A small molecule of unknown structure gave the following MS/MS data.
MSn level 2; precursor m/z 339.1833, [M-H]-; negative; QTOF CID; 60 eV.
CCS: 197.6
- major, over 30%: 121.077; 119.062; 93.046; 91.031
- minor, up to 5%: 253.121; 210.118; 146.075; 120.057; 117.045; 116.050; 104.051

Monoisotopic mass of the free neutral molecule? 340.1899. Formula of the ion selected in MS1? C19H23N4O2-. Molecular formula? C19H24N4O2. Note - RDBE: 10. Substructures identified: amide; tertiary amine; benzene ring; morpholine; pyrazole. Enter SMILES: O=C(Nc1ccc(CN2CCOCC2)cc1)c1[nH]nc2c1CCCC2.
